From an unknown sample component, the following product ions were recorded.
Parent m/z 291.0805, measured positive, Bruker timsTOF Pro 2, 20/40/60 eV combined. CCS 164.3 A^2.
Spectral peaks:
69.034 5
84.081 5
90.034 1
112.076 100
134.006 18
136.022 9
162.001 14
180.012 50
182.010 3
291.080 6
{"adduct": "[M+H]+", "precursor_ion": "C14H15N2O3S+", "formula": "C14H14N2O3S", "smiles": "c1(C(=O)OCCN2CCCC2=O)cnc2ccsc2c1"}
